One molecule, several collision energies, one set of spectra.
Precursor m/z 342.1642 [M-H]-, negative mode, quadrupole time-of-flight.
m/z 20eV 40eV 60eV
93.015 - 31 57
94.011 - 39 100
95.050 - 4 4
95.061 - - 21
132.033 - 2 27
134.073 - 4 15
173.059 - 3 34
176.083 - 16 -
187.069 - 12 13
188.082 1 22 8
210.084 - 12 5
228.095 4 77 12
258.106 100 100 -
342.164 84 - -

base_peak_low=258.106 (C11H14F2N3O2-); base_peak_high=94.011 (C2H2F2NO-)
Write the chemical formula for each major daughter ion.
258.106 C11H14F2N3O2-; 228.095 C10H12F2N3O-; 210.084 C10H10F2N3-; 188.082 C10H10N3O-; 176.083 C9H10N3O-; 134.073 C7H8N3-; 132.033 C7H4N2O-; 95.061 C5H7N2-
Provide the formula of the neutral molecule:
C16H23F2N3O3
Candidate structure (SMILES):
Cc1c(C2OCCC2NC(=O)C(F)(F)C2(O)CCCC2)cnn1C
